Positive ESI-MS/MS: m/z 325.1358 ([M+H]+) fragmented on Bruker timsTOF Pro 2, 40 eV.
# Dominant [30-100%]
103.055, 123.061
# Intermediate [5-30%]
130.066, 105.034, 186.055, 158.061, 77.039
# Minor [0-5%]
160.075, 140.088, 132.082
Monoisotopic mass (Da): 324.1274. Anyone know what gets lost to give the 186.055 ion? C8H10FN. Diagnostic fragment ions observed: 77.039 = phenyl. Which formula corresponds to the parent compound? C19H17FN2O2. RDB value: 12. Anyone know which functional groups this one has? amide; benzene ring; aryl fluoride. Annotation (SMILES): O=C(Cc1coc(-c2ccccc2)n1)NCCc1cccc(F)c1. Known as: N-[2-(3-fluorophenyl)ethyl]-2-(2-phenyl-1,3-oxazol-4-yl)acetamide.
